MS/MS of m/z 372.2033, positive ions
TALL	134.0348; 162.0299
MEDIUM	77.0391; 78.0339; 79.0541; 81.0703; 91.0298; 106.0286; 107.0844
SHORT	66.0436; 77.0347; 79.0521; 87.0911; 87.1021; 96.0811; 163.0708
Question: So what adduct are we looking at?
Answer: [M+H]+
Question: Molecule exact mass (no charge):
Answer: 371.1957
Question: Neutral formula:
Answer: C19H25N5O3
Question: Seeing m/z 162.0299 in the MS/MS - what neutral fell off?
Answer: C12H22N2O
Question: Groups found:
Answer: amide; pyridine; piperazine
Question: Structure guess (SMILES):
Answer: O=C(CCC1CCCC1)N1CCN(C(=O)c2ccc3n[nH]c(=O)n3c2)CC1
Question: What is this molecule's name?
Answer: 6-[4-(3-cyclopentylpropanoyl)piperazine-1-carbonyl]-2H,3H-[1,2,4]triazolo[4,3-a]pyridin-3-one
Question: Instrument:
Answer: Bruker timsTOF Pro 2
Question: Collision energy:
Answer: 60 eV
Question: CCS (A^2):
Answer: 189.6
